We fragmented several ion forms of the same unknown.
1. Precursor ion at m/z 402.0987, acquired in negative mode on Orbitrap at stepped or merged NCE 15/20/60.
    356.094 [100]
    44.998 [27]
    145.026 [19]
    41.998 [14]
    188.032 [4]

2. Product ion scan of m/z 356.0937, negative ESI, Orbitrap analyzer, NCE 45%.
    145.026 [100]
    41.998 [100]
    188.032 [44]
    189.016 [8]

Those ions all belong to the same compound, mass 357.1005 from 402.0987 as [M+HCOO]-, 357.1010 from 356.0937 as [M-H]-.
{"formula": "C17H18F3NO2S", "fragments": "from the [M-H]- precursor, 41.998 CNO-", "smiles": "O=C(NCCC(CCO)c1ccsc1)c1cccc(C(F)(F)F)c1"}
